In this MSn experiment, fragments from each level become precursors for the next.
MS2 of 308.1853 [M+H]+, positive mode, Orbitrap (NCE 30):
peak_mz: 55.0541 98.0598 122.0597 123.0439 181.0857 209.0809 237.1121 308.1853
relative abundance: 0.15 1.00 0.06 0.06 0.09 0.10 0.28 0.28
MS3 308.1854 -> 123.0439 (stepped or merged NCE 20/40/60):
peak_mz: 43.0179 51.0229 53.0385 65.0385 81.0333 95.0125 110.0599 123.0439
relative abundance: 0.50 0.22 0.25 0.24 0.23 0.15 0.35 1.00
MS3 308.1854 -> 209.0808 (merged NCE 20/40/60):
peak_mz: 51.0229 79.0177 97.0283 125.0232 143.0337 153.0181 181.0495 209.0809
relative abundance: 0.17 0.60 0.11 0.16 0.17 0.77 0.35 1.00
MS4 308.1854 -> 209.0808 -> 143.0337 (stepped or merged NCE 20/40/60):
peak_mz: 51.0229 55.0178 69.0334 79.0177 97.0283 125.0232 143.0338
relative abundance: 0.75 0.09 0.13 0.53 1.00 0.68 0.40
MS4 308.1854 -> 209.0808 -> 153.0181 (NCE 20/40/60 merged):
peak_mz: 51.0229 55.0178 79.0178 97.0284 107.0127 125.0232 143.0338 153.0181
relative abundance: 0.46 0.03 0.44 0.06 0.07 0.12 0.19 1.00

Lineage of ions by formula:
C17H26NO4+ -(C6H13N)-> C11H13O4+ -(C4H8)-> C7H5O4+
Formula	C17H25NO4
Smiles	CCOc1cc(C(=O)N2CCCC2)cc(OCC)c1OCC
